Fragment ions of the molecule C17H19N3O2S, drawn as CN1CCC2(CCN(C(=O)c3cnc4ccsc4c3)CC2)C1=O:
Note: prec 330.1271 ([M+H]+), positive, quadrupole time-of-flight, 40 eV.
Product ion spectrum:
**S (above 30% of base peak)** 162.001
**M (5-30%)** 175.098 / 164.017 / 134.007
**W (below 5%)** 167.118
Ion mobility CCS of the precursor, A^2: 178.7
